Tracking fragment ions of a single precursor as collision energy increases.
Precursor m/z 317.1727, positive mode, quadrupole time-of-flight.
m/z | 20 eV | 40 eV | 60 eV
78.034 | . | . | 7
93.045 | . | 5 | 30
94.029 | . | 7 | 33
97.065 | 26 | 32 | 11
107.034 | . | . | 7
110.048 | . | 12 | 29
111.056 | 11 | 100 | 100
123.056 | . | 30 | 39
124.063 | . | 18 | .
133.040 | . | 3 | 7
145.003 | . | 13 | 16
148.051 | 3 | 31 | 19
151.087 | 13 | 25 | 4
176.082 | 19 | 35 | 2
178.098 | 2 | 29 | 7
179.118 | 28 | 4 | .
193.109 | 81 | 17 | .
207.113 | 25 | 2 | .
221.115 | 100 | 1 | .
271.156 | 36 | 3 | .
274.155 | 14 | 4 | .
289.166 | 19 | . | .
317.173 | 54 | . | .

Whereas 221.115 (C9H13N6O+) is the most intense fragment under gentle conditions, 111.056 (C5H7N2O+) prevails under harsh ones.
adduct: [M+H]+
formula: C15H20N6O2
smiles: CC1(C)CC1C(=O)Nc1ncccc1OCCCc1nn[nH]n1
